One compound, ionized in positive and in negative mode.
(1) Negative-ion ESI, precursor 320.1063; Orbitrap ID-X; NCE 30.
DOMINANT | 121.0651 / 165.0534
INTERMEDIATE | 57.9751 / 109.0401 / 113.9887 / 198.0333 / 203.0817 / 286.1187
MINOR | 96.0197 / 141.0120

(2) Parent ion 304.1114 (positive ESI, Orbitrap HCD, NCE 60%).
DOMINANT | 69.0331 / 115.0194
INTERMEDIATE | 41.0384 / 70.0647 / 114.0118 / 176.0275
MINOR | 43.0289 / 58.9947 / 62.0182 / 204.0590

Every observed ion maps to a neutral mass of 321.1136 from 320.1063 as [M-H]-, 321.1147 from 304.1114 as [M+H-H2O]+.
Question: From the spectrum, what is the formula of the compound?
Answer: C15H19N3O3S
Question: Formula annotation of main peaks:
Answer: from the [M+H-H2O]+ precursor, 204.0590 C10H10N3S+; 115.0194 C3H5N3S+; 114.0118 C3H4N3S+; 69.0331 C4H5O+; 41.0384 C3H5+
Question: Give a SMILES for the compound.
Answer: Cc1cccc(C)c1OCC(=O)NNC(=S)NC(=O)C1CC1
